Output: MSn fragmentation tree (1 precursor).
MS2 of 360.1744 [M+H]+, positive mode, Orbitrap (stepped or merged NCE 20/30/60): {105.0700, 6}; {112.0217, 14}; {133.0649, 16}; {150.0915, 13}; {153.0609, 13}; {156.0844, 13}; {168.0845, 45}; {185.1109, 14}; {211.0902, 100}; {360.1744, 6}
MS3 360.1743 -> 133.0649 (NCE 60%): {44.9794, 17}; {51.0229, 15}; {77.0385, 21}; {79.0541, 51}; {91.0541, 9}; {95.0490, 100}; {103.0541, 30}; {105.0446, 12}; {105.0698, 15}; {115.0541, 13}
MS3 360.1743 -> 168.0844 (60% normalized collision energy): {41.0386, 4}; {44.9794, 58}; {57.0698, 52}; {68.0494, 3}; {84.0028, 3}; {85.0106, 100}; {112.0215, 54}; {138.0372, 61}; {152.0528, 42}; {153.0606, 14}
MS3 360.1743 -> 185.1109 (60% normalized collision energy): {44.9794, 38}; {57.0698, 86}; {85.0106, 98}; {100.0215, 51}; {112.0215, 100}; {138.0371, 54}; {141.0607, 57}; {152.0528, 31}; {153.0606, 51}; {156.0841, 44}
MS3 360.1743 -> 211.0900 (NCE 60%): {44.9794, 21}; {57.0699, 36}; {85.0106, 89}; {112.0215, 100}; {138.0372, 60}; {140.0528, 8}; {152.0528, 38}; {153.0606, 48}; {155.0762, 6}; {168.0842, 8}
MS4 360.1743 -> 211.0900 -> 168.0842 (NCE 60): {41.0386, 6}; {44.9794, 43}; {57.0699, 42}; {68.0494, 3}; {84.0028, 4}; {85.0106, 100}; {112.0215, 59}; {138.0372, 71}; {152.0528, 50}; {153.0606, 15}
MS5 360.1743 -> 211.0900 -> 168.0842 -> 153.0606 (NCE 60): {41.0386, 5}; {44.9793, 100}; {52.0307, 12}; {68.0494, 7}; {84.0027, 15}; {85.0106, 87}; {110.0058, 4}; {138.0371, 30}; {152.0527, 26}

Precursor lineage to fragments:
C19H26N3O2S+ -(C10H17N3OS)-> C9H9O+
C19H26N3O2S+ -(C10H12N2O2)-> C9H14NS+
C19H26N3O2S+ -(C10H9NO2)-> C9H17N2S+
C19H26N3O2S+ -(C9H11NO)-> C10H15N2OS+ -(CHNO)-> C9H14NS+ -(CH3)-> C8H11NS+
- Assigned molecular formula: C19H25N3O2S
- SMILES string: CC(C)(C)c1nc(CCNC(=O)NC2c3ccccc3CC2O)cs1
